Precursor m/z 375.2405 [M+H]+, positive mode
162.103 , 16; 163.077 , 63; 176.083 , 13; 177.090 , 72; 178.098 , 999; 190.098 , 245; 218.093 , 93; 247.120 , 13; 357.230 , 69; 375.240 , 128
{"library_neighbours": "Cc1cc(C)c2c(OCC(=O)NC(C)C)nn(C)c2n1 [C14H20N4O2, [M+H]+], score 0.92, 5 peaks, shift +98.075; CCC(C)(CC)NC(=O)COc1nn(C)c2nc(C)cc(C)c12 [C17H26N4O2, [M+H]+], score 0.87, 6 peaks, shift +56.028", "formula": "C20H30N4O3", "fragments": "357.230 C20H29N4O2+; 218.093 C11H12N3O2+; 190.098 C10H12N3O+; 178.098 C9H12N3O+; 177.090 C11H13O2+; 163.077 C10H11O2+", "smiles": "Cc1cc(C)c2c(OCC(=O)NCC(C)(O)C3CCCCC3)nn(C)c2n1", "name": "N-(2-cyclohexyl-2-hydroxypropyl)-2-({1,4,6-trimethyl-1H-pyrazolo[3,4-b]pyridin-3-yl}oxy)acetamide", "instrument": "Bruker timsTOF Pro 2", "collision_energy": "40 eV"}
